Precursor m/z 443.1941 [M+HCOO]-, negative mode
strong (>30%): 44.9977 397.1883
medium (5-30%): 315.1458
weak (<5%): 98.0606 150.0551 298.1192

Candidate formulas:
C16H29F3N4O2S (-1.1 ppm), C21H26N4O4 (+1.2 ppm), C15H28F2N4O6 (-4.5 ppm); 43 CHNOPSFCl formulas within 5 ppm
Determine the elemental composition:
C21H26N4O4
Calculated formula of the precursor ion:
C22H27N4O6-
Determine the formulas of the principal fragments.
397.1883 C21H25N4O4-, 315.1458 C16H19N4O3-, 98.0606 C5H8NO-
Which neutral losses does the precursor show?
CH2O2 (formic acid from the adduct) to 397.1883
How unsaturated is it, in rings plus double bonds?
11
So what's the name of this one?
N-{2-[2-(5-cyclobutyl-1,3,4-oxadiazol-2-yl)piperidin-1-yl]-2-oxoethyl}-3-methoxybenzamide
What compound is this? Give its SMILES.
COc1cccc(C(=O)NCC(=O)N2CCCCC2c2nnc(C3CCC3)o2)c1
Instrument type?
Orbitrap ID-X
Collision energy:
15% (normalized)
